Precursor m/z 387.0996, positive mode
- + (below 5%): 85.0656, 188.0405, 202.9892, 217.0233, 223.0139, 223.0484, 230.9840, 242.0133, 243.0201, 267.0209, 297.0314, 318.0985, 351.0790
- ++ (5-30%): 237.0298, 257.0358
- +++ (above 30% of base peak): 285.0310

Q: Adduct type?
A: [M+H]+
Q: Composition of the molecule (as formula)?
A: C17H17F3N2O3S
Q: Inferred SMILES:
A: Cc1ccc(-c2cc(C(F)(F)F)c(C#N)c(SCC(C)(CO)CO)n2)o1
Q: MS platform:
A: Bruker timsTOF Pro 2
Q: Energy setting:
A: 40 eV
Q: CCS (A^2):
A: 184.6
